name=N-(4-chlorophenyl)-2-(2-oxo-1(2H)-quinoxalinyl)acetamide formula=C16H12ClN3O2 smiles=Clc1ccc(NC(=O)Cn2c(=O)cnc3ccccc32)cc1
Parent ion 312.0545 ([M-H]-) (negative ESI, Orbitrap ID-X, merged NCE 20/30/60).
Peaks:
BIG PEAKS at m/z 131.0611 / 159.0561 / 312.0540.
MID-SIZE PEAKS at m/z 117.0456 / 145.0403.
SMALL PEAKS at m/z 129.0452 / 147.0556 / 185.0353.
